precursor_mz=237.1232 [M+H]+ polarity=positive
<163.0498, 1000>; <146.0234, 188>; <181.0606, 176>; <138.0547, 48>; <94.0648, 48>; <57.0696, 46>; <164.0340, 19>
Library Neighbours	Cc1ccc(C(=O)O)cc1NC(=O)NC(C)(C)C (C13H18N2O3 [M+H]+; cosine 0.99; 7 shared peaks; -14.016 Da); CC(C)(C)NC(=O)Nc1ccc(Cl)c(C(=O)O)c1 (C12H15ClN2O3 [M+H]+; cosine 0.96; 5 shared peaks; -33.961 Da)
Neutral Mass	236.1161
Candidate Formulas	C10H18F2N2S (+0.2 ppm), C12H16N2O3 (-0.7 ppm), C7H17ClN6O (+2.9 ppm), C6H17N6O2P (+3.7 ppm)
Formula	C12H16N2O3
Fragments	181.0606 C8H9N2O3+; 163.0498 C8H7N2O2+; 146.0234 C8H4NO2+
Diagnostic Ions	57.0696 = butyl cation
Groups	carboxylic acid, urea, benzene ring
Smiles	CC(C)(C)NC(=O)Nc1cccc(C(=O)O)c1
Instrument	Orbitrap ID-X
Collision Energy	NCE 30
